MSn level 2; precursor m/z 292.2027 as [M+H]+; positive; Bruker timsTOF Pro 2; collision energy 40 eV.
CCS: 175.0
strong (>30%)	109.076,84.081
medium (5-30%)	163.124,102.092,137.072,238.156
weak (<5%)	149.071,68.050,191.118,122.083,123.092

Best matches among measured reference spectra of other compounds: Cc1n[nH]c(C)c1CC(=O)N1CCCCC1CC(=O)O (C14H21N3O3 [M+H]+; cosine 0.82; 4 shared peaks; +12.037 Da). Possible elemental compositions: C16H25N3O2 (+2.6 ppm), C11H26ClN7 (+5.5 ppm), C13H29N3O2S (-9.0 ppm), C11H23F2N7 (-9.9 ppm); 9 CHNOPSFCl formulas within 10 ppm. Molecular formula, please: C16H25N3O2. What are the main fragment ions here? 109.076 C6H9N2+; 102.092 C5H12NO+; 84.081 C5H10N+. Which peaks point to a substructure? 84.081 = tetrahydropyridinium (piperidine type). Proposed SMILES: C(=O)(Cc1c(C)n[nH]c1C)N1CCCC(OCC2CC2)C1. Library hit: 1-[3-(cyclopropylmethoxy)piperidin-1-yl]-2-(3,5-dimethyl-1H-pyrazol-4-yl)ethan-1-one.
